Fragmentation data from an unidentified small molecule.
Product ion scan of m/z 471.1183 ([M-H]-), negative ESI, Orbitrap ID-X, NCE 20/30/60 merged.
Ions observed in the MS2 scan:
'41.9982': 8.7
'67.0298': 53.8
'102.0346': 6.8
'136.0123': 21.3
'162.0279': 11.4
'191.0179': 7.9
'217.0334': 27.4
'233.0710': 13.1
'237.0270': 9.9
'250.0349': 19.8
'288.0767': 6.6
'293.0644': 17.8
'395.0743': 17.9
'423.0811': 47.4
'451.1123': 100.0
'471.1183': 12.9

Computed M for [M-H]-: 471.1183 + 1.0073 = 472.1256
5 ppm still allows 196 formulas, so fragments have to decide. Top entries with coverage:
C19H17FN8O6 +0.1 ppm, 60%
C19H23ClF2N6O2S -0.9 ppm, 85%
C17H26ClFN2O10 -0.9 ppm, 61%
C13H22ClF5N6O5 -1.0 ppm, 63%
C22H16F4N6O2 -3.2 ppm, 100%
C22H16F4N6O2 accounts for the largest share of fragment intensity and is selected (-3.2 ppm, RDBE 16).
Key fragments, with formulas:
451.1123 C22H14F3N6O2-, loss of hydrogen fluoride (FH)
423.0811 C20H10F3N6O2-, loss of C2H5F
162.0279 C5H3F3N3-, loss of C17H12FN3O2
136.0123 C3HF3N3-, loss of C19H14FN3O2
41.9982 CNO-, loss of C21H15F4N5O; cyanate
Fragment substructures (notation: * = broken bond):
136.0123 *c1nc(C(F)(F)F)nn1*
Answer: Fluzoparib; C22H16F4N6O2; O=C(c1cc(Cc2n[nH]c(=O)c3ccccc23)ccc1F)N1CCn2nc(C(F)(F)F)nc2C1
